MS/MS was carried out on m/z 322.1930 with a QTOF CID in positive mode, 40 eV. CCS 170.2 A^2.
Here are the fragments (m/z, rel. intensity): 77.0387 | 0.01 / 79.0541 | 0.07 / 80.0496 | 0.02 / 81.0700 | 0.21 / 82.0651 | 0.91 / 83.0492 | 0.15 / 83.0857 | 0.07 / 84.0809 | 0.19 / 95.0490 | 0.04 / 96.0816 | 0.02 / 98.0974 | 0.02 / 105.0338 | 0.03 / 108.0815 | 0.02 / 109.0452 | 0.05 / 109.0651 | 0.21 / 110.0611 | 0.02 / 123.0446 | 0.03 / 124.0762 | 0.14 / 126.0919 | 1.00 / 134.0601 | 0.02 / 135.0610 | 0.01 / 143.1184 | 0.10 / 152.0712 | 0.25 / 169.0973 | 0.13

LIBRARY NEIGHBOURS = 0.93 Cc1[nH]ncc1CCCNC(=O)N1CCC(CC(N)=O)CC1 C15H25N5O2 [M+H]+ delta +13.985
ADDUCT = [M+H]+
FORMULA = C17H24FN3O2
FRAGMENTS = 152.0712 C8H10NO2+; 126.0919 C7H12NO+; 124.0762 C7H10NO+; 109.0651 C7H9O+; 84.0809 C5H10N+; 83.0492 C5H7O+; 82.0651 C5H8N+; 81.0700 C6H9+
SMILES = NC(=O)CC1CCN(C(=O)NCCCc2cccc(F)c2)CC1
NAME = 4-(carbamoylmethyl)-N-[3-(3-fluorophenyl)propyl]piperidine-1-carboxamide
